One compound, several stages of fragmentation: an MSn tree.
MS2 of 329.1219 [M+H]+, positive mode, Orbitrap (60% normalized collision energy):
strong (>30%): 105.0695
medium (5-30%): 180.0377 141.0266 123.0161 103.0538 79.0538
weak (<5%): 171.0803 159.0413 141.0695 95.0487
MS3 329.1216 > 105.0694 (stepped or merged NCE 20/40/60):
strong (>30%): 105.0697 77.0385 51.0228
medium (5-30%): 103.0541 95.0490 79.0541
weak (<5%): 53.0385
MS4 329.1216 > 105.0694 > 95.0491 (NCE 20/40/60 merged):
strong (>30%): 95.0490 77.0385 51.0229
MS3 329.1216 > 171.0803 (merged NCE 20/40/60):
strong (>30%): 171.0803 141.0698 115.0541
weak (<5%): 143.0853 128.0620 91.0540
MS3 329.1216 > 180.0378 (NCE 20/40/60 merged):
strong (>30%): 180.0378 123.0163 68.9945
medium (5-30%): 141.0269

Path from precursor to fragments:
C14H16F3N4O2+ -(C6H7F3N4O2)-> C8H9+
C14H16F3N4O2+ -(C9H11NO)-> C5H5F3N3O+
{"formula": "C14H15F3N4O2", "smiles": "FC(F)(F)c1nn(CC(=O)NCCc2ccccc2)c(=O)n1C"}
